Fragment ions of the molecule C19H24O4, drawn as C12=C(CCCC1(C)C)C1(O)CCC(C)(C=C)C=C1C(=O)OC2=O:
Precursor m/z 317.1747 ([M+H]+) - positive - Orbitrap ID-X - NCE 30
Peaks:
mz,intensity
155.0856,195
169.1015,92
183.1172,134
225.0914,70
225.1642,159
235.1485,72
239.1435,57
253.1588,999
255.1745,214
271.1695,266
281.1540,146
299.1646,124
